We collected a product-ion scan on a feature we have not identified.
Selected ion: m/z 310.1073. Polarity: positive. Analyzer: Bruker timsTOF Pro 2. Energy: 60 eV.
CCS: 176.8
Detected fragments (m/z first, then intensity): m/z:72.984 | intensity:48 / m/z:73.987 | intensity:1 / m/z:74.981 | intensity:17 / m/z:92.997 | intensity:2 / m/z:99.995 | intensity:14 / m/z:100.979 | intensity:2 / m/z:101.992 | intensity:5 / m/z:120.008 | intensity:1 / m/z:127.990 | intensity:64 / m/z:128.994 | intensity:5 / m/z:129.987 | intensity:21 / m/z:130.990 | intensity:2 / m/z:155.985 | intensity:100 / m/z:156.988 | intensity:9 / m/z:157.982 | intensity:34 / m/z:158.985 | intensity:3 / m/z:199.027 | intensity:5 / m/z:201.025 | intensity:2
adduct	[M+H]+
neutral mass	309.0993
precursor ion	C13H17ClN5O2+
fragments	199.027 C8H8ClN2O2+, 155.985 C6H3ClNO2+, 127.990 C5H3ClNO+, 99.995 C4H3ClN+
formula	C13H16ClN5O2
rdbe	8
groups	amide; pyridine; aryl chloride
smiles	CCOc1ncc(C(=O)NCCn2cnnc2C)cc1Cl
